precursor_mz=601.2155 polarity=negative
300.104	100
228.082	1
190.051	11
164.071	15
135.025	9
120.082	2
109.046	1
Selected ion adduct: [2M-H]-. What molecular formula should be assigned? C17H16FNO3. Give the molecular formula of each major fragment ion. 300.104 C17H15FNO3-; 190.051 C10H8NO3-; 164.071 C9H10NO2-; 135.025 C8H4FO-. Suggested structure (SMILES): c1(CC(=O)Nc2ccc(CCC(=O)O)cc2)ccc(F)cc1. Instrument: Bruker timsTOF Pro 2. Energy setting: 40 eV. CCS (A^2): 230.8.
